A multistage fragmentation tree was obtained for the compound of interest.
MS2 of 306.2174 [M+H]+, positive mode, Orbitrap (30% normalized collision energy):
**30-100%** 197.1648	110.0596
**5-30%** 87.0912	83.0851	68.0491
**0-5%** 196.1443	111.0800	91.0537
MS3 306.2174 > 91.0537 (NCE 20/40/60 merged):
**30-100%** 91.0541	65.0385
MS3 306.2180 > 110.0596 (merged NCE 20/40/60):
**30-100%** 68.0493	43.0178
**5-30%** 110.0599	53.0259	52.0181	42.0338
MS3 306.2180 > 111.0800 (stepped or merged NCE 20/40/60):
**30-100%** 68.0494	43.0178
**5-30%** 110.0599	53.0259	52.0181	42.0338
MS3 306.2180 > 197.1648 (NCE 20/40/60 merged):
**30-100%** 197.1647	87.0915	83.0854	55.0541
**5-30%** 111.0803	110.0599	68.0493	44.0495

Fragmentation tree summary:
C17H28N3O2+ -(C10H21N3O2)-> C7H7+
C17H28N3O2+ -(C11H20N2O)-> C6H8NO+
C17H28N3O2+ -(C10H17N3O)-> C7H11O+
C17H28N3O2+ -(C6H7NO)-> C11H21N2O+
1. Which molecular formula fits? C17H27N3O2
2. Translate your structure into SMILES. Cc1noc(C)c1CN1CCN(C(=O)C2CCCCC2)CC1
